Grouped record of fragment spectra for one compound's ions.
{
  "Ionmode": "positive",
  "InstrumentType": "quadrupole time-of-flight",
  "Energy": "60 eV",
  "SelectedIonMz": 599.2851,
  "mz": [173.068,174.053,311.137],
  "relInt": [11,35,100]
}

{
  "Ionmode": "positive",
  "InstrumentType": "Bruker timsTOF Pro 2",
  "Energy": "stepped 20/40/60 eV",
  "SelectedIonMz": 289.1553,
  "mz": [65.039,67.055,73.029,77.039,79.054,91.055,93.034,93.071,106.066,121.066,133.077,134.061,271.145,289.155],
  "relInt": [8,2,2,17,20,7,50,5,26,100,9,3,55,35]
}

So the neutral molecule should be 288.1479 from 599.2851 as [2M+Na]+, 288.1480 from 289.1553 as [M+H]+.
Elemental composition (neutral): C16H20N2O3
Main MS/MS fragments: from the [M+H]+ precursor, 271.145 C16H19N2O2+; 121.066 C8H9O+; 106.066 C7H8N+; 93.034 C6H5O+; 79.054 C6H7+
Translate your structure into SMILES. CCc1cccc(C(=O)NC2C3CCC(C3)C2C(=O)O)n1
